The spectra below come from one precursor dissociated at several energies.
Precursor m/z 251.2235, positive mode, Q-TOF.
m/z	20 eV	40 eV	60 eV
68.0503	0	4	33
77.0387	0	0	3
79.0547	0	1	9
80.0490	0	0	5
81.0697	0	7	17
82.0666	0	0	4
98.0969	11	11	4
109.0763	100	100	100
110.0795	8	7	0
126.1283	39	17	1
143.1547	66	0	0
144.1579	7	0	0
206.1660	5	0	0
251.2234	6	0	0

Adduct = [M+H]+
Formula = C14H26N4
Smiles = Cc1n[nH]c(C)c1CNCC1(N(C)C)CCCC1
